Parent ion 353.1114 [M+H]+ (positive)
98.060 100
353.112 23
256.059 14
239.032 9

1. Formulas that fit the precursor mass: C17H15F3N2O3 (+1.8 ppm), C16H26Cl2O2S (+3.0 ppm), C13H24Cl2F2O4 (+6.1 ppm), C14H24O6S2 (+7.6 ppm), C15H14F6N2O (+8.8 ppm); 106 CHNOPSFCl formulas within 10 ppm
2. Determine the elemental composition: C17H15F3N2O3
3. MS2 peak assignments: 256.059 C12H9F3NO2+, 239.032 C12H6F3O2+, 98.060 C5H8NO+
4. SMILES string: CN1CC(NC(=O)c2ccc(-c3cccc(C(F)(F)F)c3)o2)CC1=O
5. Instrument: Bruker timsTOF Pro 2
6. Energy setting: 20 eV
7. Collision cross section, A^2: 188.1
